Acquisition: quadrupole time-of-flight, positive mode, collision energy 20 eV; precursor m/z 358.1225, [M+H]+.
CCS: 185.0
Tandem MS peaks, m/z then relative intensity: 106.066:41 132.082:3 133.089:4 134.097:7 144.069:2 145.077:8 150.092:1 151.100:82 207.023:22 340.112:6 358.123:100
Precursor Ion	C18H20N3O3S+
Fragments	151.100 C9H13NO+; 145.077 C9H9N2+; 106.066 C7H8N+
Formula	C18H19N3O3S
Smiles	CC(O)CN(c1ccccc1)S(=O)(=O)c1cnn(-c2ccccc2)c1
